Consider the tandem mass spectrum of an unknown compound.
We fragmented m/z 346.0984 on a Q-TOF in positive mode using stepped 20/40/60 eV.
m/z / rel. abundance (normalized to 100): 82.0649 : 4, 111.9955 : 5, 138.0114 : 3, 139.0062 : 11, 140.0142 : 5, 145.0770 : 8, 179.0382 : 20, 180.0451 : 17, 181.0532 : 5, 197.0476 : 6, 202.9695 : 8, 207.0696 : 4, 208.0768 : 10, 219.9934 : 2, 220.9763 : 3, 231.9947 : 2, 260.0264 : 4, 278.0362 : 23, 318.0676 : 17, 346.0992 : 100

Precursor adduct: [M+H]+
Neutral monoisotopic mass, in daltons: 345.0914
Deduce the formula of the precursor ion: C14H21ClN3O3S+
Observed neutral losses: C2H4 (ethylene) to 318.0676
Molecular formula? C14H20ClN3O3S
Enter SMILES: O=S(=O)(c1cnc(NCCCO)c(Cl)c1)N1CCCC2CC21
